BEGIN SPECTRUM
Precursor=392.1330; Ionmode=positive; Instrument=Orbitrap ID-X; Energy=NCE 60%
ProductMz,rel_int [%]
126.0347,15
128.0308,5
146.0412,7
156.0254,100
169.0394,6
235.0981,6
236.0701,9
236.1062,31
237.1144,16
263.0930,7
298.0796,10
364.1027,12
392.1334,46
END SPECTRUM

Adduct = [M+H]+
Neutral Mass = 391.1245
Precursor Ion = C21H16F2N5O+
Fragments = 364.1027 C19H12F2N5O+, 263.0930 C15H11N4O+, 236.0701 C13H8N4O+, 235.0981 C14H11N4+, 156.0254 C7H4F2NO+
Formula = C21H15F2N5O
Smiles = Nc1ccc(F)c(C(=O)c2c[nH]c3ncc(-c4cnc(C5CC5)nc4)cc23)c1F
